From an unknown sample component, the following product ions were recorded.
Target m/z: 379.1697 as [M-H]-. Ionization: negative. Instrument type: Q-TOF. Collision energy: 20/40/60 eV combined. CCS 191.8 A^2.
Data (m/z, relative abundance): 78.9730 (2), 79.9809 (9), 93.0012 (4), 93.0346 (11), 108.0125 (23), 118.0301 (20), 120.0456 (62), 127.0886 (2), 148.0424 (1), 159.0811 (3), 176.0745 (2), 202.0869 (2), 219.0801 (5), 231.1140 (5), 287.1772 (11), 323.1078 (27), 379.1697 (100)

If [M-H]- is correct, the neutral compound is 379.1697 + 1.0073 = 380.1770 Da.
78 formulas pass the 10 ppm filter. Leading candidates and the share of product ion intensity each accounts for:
C19H28N2O4S 0.0 ppm, 100%
C18H26FN4O2P -2.0 ppm, 100%
C13H29N6O3PS +2.7 ppm, 96%
Candidate C19H28N2O4S preferred (0.0 ppm, RDBE 7); candidates such as C18H26FN4O2P achieve the same coverage only with more heteroatom kinds.
Working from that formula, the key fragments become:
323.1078 C15H19N2O4S-, loss of C4H8
287.1772 C17H23N2O2-, loss of C2H4O2S
231.1140 C13H15N2O2-, loss of C6H12O2S
219.0801 C8H15N2O3S-, loss of C11H12O
120.0456 C7H6NO-, loss of C12H21NO3S
118.0301 C7H4NO-, loss of C12H23NO3S
108.0125 C2H6NO2S-, loss of C17H21NO2
93.0346 C6H5O-, loss of C13H22N2O3S
79.9809 H2NO2S-, loss of C19H25NO2
Fragment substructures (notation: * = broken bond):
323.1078 *Oc1ccccc1C(*)NC(=O)C1CCN(S(=O)(=O)CC)CC1
287.1772 *N1CCC(C(=O)NC2CC(C)(C)Oc3ccccc32)CC1
219.0801 *NC(=O)C1CCN(S(=O)(=O)CC)CC1
108.0125 *N(*)S(=O)(=O)CC
Answer: C19H28N2O4S, CCS(=O)(=O)N1CCC(C(=O)NC2CC(C)(C)Oc3ccccc32)CC1
